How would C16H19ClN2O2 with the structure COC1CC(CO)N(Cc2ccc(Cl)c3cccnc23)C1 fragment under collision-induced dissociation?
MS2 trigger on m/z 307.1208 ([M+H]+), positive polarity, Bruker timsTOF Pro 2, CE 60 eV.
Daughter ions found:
mass=141.058;height=100  mass=176.027;height=47  mass=140.050;height=8  mass=114.047;height=7  mass=150.012;height=4  mass=149.016;height=2
